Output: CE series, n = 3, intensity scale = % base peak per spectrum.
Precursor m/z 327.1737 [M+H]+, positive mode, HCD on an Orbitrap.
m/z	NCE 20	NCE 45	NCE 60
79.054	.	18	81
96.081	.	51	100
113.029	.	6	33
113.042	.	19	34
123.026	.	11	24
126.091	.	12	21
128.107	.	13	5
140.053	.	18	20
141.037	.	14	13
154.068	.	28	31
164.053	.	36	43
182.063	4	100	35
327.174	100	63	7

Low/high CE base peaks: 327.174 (C16H27N2O3S+) / 96.081 (C6H10N+).
1. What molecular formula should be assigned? C16H26N2O3S
2. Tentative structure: COCC1(O)CCN(C(=O)c2sc(C)nc2CC(C)C)CC1
